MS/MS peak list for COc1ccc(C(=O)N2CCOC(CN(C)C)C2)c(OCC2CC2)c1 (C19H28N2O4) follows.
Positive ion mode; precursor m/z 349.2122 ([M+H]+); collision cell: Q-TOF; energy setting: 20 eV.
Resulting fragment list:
strong (>30%): 205.086 349.213
medium (5-30%): 145.134 151.040 163.040 177.092 295.166
weak (<5%): 171.114
Ion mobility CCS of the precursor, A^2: 183.7
